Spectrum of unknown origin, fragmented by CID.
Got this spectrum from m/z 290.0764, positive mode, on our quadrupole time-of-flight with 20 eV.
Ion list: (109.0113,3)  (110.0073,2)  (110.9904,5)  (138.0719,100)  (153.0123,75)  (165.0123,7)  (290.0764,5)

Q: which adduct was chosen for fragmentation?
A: [M+H]+
Q: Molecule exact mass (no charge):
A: 289.0685
Q: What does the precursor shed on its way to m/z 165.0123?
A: C7H8FN
Q: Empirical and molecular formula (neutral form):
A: C14H12FN3OS
Q: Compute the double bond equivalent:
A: 10
Q: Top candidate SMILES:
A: Cc1ccc(F)cc1NCc1nnc(-c2cccs2)o1
